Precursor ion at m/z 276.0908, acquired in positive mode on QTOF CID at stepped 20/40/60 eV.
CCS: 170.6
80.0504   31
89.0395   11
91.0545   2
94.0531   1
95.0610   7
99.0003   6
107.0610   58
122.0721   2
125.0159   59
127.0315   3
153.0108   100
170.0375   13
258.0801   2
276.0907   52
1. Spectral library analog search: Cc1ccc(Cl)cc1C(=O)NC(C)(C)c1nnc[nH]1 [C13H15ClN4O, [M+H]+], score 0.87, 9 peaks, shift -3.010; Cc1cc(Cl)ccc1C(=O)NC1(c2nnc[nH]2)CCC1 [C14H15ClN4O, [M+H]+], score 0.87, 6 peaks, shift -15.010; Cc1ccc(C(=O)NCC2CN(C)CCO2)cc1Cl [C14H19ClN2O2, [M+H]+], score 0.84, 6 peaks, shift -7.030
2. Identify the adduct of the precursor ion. [M+H]+
3. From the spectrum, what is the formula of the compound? C14H14ClN3O
4. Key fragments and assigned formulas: 153.0108 C8H6ClO+; 125.0159 C7H6Cl+; 107.0610 C6H7N2+
5. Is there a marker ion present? 125.0159 = chlorobenzyl
6. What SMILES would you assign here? c12[nH]cnc1CCN(C(=O)c1cc(Cl)ccc1C)C2
